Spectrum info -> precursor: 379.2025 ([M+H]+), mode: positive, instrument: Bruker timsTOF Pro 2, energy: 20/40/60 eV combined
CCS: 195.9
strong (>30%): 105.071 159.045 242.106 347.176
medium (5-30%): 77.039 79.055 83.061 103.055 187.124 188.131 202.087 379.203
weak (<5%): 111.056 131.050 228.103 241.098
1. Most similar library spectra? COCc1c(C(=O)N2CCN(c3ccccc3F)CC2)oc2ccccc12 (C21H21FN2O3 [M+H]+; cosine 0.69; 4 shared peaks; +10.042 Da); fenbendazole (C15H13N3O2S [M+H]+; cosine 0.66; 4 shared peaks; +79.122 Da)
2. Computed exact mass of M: 378.1943
3. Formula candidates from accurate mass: C23H26N2O3 (+2.3 ppm), C21H28F2N2S (+2.9 ppm), C15H30F4N2O2S (-3.1 ppm), C20H30N2O3S (-6.6 ppm), C18H24F2N6O (-7.3 ppm); 62 CHNOPSFCl formulas within 10 ppm
4. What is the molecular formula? C23H26N2O3
5. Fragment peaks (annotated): 347.176 C22H23N2O2+, 242.106 C14H14N2O2+, 187.124 C12H15N2+, 159.045 C10H7O2+, 105.071 C8H9+
6. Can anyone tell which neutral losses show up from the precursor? CH4O (methanol) to 347.176
7. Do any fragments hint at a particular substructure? 77.039 = phenyl
8. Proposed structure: C1CN(C(=O)c2oc3ccccc3c2COC)CCN1Cc1cccc(C)c1
